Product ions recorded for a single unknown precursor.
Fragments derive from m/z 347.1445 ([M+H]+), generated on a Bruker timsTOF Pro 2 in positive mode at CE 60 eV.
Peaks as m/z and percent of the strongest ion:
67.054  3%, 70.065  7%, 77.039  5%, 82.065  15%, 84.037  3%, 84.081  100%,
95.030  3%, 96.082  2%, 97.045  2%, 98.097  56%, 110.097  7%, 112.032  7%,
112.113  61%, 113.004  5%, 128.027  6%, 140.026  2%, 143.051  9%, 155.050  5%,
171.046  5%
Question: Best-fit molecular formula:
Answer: C15H23FN2O4S
Question: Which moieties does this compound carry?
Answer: methoxy, tertiary amine, sulfonamide, benzene ring, pyrrolidine, aryl fluoride
Question: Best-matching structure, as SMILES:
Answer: CCN1CCCC1CNS(=O)(=O)c1cc(OC)c(OC)cc1F
